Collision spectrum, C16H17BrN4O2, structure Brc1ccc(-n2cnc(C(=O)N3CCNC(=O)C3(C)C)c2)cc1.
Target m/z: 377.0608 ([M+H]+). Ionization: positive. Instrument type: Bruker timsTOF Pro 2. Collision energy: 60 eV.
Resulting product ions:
142.0534:100[C9H6N2+] 169.0640:38 170.0483:61[C10H6N2O+] 193.9604:34 247.9825:45[C10H7BrN3+] 248.9659:78[C10H6BrN2O+]
Collision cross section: 187.1
